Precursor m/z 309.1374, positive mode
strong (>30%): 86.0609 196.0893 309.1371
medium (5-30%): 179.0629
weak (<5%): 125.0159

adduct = [M+H]+
neutral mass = 308.1292
candidate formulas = C11H18F2N4O4 (+1.7 ppm), C15H26Cl2O2 (-2.8 ppm), C16H21ClN2O2 (+3.1 ppm), C14H17FN4O3 (+5.4 ppm), C10H21F4N2O2P (+7.9 ppm); 37 CHNOPSFCl formulas within 10 ppm
formula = C16H21ClN2O2
fragments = 196.0893 C11H15ClN+; 179.0629 C11H12Cl+; 86.0609 C4H8NO+
smiles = O=C(NCC1(c2ccc(Cl)cc2)CCC1)C1COCCN1
instrument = Bruker timsTOF Pro 2
collision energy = 20 eV
ccs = 167.5
